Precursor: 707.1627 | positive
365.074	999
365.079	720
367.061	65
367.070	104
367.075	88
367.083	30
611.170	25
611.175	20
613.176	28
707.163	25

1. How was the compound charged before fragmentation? [2M+Na]+
2. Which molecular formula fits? C18H18N2OS2
3. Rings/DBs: 11
4. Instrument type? Bruker timsTOF Pro 2
5. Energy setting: 20 eV
6. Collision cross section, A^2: 262.6
